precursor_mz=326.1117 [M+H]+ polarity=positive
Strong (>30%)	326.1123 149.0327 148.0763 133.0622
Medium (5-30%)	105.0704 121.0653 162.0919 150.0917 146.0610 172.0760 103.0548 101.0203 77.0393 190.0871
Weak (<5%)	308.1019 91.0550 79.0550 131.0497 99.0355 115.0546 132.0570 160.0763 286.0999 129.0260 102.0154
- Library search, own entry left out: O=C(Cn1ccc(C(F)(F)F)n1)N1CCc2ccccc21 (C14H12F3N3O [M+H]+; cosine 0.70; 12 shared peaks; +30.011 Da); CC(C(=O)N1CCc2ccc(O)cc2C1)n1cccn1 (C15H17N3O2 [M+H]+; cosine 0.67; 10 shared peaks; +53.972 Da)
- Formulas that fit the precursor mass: C16H18F2NO2P (+0.3 ppm), C15H14F3N3O2 (+1.9 ppm), C9H16F5N3O4 (-5.1 ppm); 58 CHNOPSFCl formulas within 10 ppm
- Anyone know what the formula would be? C15H14F3N3O2
- Major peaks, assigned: 149.0327 C5H4F3N2+, 148.0763 C9H10NO+, 105.0704 C8H9+
- Give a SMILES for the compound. O=C(Cn1ccc(C(F)(F)F)n1)N1CCc2ccc(O)cc2C1
- Name: 1-(7-hydroxy-1,2,3,4-tetrahydroisoquinolin-2-yl)-2-[3-(trifluoromethyl)-1H-pyrazol-1-yl]ethan-1-one
- MS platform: Bruker timsTOF Pro 2
- CE: 20/40/60 eV combined
- CCS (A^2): 176.2
